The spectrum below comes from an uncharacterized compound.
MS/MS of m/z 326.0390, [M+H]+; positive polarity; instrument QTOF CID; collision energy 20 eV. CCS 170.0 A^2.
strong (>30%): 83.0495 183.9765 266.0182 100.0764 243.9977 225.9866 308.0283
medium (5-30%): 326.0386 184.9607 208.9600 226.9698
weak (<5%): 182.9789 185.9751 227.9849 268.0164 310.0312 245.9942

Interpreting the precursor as [M+H]+ gives M = 326.0390 - 1.0073, i.e. 325.0317 Da.
Elemental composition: C14H16BrNO3, +1.1 ppm, RDBE 7.
Fragment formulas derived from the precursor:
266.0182 C12H13BrNO+, loss of acetic acid (C2H4O2)
243.9977 C9H11BrNO2+, loss of C5H6O
183.9765 C7H7BrN+, loss of C7H10O3
100.0764 C5H10NO+, loss of C9H7BrO2
83.0495 C5H7O+, loss of C9H10BrNO2
Interpreted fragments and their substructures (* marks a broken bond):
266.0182 *C(NC(=O)C1CC1C)c1cccc(Br)c1
243.9977 *NC(CC(=O)O)c1cccc(Br)c1
183.9765 *NC(*)c1cccc(Br)c1
100.0764 *NC(=O)C1CC1C
Record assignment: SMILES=CC1CC1C(=O)NC(CC(=O)O)c1cccc(Br)c1; formula=C14H16BrNO3
